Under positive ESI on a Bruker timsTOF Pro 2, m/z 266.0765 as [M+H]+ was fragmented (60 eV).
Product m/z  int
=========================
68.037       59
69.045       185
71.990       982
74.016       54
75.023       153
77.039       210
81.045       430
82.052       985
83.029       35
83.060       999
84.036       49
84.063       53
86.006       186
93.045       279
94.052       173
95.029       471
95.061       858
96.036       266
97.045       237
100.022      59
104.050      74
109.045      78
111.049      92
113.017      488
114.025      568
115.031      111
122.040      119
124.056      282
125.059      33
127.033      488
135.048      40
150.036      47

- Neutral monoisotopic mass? 265.0685
- Elemental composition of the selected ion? C12H13FN3OS+
- Assign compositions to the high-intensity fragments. 124.056 C7H7FN+, 114.025 C4H6N2S+, 113.017 C4H5N2S+, 95.029 C6H4F+, 83.060 C4H7N2+, 82.052 C4H6N2+, 81.045 C4H5N2+, 71.990 C2H2NS+
- Label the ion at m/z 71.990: C2H2NS+
- Proposed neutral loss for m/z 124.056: C5H6N2OS
- Anything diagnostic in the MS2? 77.039 = phenyl
- Composition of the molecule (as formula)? C12H12FN3OS
- RDBE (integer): 8
- What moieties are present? amide; thioether; benzene ring; imidazole; aryl fluoride
- Tentative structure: Cn1ccnc1SCC(=O)Nc1cccc(F)c1
